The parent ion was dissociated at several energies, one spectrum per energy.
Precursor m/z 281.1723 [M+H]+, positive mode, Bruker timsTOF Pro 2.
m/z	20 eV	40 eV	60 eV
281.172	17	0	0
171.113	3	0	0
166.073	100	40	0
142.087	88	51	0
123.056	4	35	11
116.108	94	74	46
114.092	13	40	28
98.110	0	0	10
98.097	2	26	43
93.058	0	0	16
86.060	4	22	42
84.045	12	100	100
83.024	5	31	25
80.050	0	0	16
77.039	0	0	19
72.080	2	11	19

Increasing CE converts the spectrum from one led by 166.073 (C6H8N5O+) to one led by 84.045 (C4H6NO+).
1. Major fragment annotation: 166.073 C6H8N5O+, 142.087 C7H12NO2+, 123.056 C6H7N2O+, 116.108 C6H14NO+, 114.092 C6H12NO+, 98.097 C6H12N+, 93.058 C6H7N+, 86.060 C4H8NO+
2. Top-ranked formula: C12H20N6O2
3. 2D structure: CC1CN(C(=O)NCc2nnnn2C2CC2)CCCO1
